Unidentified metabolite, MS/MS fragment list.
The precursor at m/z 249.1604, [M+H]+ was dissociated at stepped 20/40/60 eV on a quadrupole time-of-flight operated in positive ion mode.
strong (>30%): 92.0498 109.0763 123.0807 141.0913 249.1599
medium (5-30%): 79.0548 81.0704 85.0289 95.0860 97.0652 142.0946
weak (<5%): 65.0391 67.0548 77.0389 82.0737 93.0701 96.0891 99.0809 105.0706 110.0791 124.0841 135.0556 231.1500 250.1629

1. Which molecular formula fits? C14H20N2O2
2. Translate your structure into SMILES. C(CC(=O)Nc1cc(C)ccn1)C1CCCCO1
